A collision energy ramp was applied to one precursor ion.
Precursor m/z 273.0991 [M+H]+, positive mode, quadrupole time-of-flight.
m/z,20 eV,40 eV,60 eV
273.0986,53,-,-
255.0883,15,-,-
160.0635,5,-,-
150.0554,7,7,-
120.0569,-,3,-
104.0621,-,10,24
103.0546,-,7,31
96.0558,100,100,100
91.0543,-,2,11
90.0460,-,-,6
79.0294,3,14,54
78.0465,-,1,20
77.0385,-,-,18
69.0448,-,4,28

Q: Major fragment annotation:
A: 255.0883 C13H11N4O2+; 104.0621 C8H8+; 103.0546 C8H7+; 96.0558 C4H6N3+; 91.0543 C7H7+; 79.0294 C4H3N2+; 78.0465 C6H6+; 77.0385 C6H5+
Q: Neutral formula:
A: C13H12N4O3
Q: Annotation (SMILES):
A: c1cnc(NC(=O)CCc2cccc([N+](=O)[O-])c2)cn1
